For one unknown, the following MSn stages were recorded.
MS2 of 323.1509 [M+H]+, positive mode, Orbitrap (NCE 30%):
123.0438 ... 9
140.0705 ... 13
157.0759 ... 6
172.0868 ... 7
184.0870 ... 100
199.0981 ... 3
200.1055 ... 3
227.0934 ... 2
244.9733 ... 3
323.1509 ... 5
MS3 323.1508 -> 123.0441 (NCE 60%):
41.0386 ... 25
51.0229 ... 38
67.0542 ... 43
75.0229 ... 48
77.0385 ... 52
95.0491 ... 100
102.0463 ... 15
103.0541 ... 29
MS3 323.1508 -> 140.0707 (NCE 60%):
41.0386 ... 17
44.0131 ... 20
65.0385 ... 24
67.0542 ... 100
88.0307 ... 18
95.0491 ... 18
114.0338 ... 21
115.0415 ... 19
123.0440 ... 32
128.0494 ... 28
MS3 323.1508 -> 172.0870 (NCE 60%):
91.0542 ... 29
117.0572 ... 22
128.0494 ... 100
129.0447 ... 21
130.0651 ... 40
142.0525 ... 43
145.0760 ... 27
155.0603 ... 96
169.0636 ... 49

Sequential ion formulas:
C18H19N4O2+ -(C11H12N4)-> C7H7O2+
C18H19N4O2+ -(C11H9N3)-> C7H10NO2+
C18H19N4O2+ -(C8H9NO2)-> C10H10N3+
What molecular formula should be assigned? C18H18N4O2
Elucidated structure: Cc1cc(C(=O)N2CCc3[nH]cnc3C2c2cccnc2)oc1C
